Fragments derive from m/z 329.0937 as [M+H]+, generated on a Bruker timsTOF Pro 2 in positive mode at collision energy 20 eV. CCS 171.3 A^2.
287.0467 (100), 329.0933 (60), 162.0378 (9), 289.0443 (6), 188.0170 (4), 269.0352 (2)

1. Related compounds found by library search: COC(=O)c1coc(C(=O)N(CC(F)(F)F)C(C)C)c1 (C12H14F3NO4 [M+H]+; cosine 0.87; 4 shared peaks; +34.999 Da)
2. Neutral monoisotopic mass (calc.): 328.0857
3. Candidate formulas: C9H14F6N2O4 (+2.0 ppm), C15H15F3N2OS (+2.1 ppm), C14H20ClF3OS (-3.4 ppm), C17H16N2O3S (-5.3 ppm); 80 CHNOPSFCl formulas within 10 ppm
4. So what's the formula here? C15H15F3N2OS
5. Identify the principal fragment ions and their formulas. 287.0467 C12H10F3N2OS+, 188.0170 C10H6NOS+
6. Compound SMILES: CC(C)N(CC(F)(F)F)C(=O)c1ccc(-c2cscn2)cc1
7. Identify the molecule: N-(propan-2-yl)-4-(1,3-thiazol-4-yl)-N-(2,2,2-trifluoroethyl)benzamide
